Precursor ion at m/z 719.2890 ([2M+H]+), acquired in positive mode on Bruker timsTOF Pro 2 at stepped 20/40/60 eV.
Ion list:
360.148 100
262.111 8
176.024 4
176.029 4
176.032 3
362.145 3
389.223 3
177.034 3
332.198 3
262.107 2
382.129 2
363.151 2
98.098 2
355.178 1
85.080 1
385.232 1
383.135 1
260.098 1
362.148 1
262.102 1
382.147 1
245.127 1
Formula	C17H21N5O2S
Fragments	176.029 C8H6N3S+
Smiles	O=C(C1CCCO1)N1CCN(Cc2csc(-c3ncccn3)n2)CC1
